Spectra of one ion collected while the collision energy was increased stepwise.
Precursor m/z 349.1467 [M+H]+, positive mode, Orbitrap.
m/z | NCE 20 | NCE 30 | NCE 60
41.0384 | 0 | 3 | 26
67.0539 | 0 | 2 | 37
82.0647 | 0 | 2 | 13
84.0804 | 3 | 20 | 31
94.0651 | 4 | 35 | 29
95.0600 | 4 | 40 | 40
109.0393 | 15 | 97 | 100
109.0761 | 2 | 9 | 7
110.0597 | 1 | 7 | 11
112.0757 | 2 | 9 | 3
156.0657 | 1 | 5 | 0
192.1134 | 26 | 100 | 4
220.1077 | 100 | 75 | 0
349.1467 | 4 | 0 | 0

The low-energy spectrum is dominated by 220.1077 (C11H14N3O2+), the high-energy spectrum by 109.0393 (C5H5N2O+).
Fragments	220.1077 C11H14N3O2+; 192.1134 C10H14N3O+; 110.0597 C6H8NO+; 109.0393 C5H5N2O+; 95.0600 C5H7N2+; 94.0651 C6H8N+; 84.0804 C5H10N+; 82.0647 C5H8N+
Formula	C17H18F2N4O2
Smiles	O=C(Nc1cc(F)ccc1F)N1CCCC(c2nc(C3CC3)no2)C1
